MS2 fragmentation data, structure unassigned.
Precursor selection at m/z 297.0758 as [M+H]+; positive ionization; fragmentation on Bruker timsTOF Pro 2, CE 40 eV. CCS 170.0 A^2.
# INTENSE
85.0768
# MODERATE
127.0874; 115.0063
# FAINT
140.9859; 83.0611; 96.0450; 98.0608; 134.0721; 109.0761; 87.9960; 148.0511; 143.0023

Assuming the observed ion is [M+H]+, M is 297.0758 - 1.0073 = 296.0685 Da.
Elemental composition C12H13ClN4O3 (+3.1 ppm, RDBE 8), picked from 59 formulas within 10 ppm.
Consistent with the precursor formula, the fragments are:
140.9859 C5H2ClN2O+, loss of C7H12N2O2
127.0874 C6H11N2O+, loss of C6H3ClN2O2
85.0768 C4H9N2+, loss of C8H5ClN2O3
Substructure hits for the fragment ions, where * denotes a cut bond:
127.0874 *C1(N)CCN(C(C)=O)C1
85.0768 *N1CCC(*)(N)C1
Solution: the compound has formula C12H13ClN4O3 and SMILES CC(=O)N1CCC(N)(c2nc(-c3ccc(Cl)o3)no2)C1.
